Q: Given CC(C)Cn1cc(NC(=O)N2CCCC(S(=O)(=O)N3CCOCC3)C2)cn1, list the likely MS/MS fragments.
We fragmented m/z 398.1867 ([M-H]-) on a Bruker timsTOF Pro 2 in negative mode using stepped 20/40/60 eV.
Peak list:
strong (>30%): 150.0230 [C4H8NO3S-] 398.1877 [C17H28N5O4S-]
medium (5-30%): 181.1093 [C8H13N4O-] 204.0706 [C8H14NO3S-] 247.1563 [C13H19N4O-] 311.1191 [C13H19N4O3S-]
weak (<5%): 63.9635 [O2S-] 64.9711 [HO2S-] 118.0089
CCS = 197.4
